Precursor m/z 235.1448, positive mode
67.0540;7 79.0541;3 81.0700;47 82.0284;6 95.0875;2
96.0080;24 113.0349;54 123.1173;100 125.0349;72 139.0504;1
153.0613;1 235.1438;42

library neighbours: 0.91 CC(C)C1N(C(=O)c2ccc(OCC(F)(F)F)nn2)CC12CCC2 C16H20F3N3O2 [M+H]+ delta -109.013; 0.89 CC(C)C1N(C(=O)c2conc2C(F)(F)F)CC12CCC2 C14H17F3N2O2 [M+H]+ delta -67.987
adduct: [M+H-H2O]+
formula: C13H20N2O3
name: N-(2-cyclohexyl-2-hydroxypropyl)-1,2-oxazole-3-carboxamide
smiles: CC(O)(CNC(=O)c1ccon1)C1CCCCC1
instrument: Bruker timsTOF Pro 2
collision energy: 20 eV
ccs: 149.7
